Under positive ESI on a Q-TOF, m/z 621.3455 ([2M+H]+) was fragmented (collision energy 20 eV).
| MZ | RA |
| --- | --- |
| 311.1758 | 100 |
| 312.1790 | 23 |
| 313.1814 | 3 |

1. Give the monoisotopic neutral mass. 310.1681
2. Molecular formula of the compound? C19H22N2O2
